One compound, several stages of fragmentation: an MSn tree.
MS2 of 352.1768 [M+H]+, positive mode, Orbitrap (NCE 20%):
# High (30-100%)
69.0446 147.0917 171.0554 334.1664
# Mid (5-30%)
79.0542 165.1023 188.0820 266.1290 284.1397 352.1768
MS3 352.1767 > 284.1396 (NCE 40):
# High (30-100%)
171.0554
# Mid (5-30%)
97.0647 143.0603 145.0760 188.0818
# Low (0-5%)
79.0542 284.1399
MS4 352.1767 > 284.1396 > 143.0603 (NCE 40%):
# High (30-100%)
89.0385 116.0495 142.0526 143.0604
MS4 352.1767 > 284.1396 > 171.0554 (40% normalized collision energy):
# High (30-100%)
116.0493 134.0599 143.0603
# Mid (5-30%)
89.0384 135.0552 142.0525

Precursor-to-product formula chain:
C19H22N5O2+ -(C3H4N2)-> C16H18N3O2+ -(C7H11NO2)-> C9H7N2+
C19H22N5O2+ -(C3H4N2)-> C16H18N3O2+ -(C6H11NO)-> C10H7N2O+
Provide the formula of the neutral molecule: C19H21N5O2
Annotation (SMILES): O=C(NC1CC(Cn2cccn2)CC1O)c1cccc(-c2ccn[nH]2)c1
What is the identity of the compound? rac-N-[(1R,2R)-2-hydroxy-4-[(1H-pyrazol-1-yl)methyl]cyclopentyl]-3-(1H-pyrazol-3-yl)benzamide
